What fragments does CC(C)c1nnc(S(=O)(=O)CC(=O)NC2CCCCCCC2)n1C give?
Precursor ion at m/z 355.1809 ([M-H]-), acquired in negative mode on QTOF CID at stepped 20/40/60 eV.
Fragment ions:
# faint
187.033
# moderate
76.969 [CHO2S-]; 78.985 [CH3O2S-]; 186.034 [C6H8N3O2S-]; 187.041
# intense
202.065 [C7H12N3O2S-]; 355.181 [C16H27N4O3S-]; 249.209
Ion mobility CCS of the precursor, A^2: 191.8
